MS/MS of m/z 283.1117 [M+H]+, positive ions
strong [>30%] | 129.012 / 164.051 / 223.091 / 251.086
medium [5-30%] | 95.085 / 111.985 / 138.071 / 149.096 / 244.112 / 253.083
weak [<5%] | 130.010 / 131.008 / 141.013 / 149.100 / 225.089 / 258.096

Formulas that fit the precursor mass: C13H18N2O3S (+2.2 ppm), C11H23O4PS (-3.7 ppm), C10H16F2N2O5 (+6.0 ppm), C13H18F4S (-7.5 ppm); 30 CHNOPSFCl formulas within 10 ppm. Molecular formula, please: C13H18N2O3S. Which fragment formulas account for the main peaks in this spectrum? 251.086 C12H15N2O2S+; 223.091 C11H15N2OS+; 129.012 C4H5N2OS+; 111.985 C4H2NOS+; 95.085 C7H11+. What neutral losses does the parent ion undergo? CH4O (methanol) to 251.086. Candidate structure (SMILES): O(C)C(=O)C1(CNC(=O)c2cscn2)CCCCC1. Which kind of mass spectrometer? Bruker timsTOF Pro 2. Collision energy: 20 eV. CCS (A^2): 161.4.
